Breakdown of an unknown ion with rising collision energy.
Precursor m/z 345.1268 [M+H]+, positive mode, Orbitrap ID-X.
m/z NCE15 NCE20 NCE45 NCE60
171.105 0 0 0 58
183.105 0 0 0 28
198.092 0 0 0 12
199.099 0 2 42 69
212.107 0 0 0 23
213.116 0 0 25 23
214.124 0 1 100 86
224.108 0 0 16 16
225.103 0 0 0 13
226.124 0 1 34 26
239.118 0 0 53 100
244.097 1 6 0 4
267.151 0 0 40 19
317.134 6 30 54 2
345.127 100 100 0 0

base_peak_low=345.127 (C18H21N2O3S+); base_peak_high=239.118 (C15H15N2O+)
{"fragments": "317.134 C17H21N2O2S+, 267.151 C17H19N2O+, 239.118 C15H15N2O+, 225.103 C14H13N2O+, 199.099 C13H13NO+, 198.092 C13H12NO+, 171.105 C12H13N+", "formula": "C18H20N2O3S", "smiles": "COc1ccc2nc(C3CC3)cc(C(=O)N3CC[S+]([O-])CC3)c2c1"}
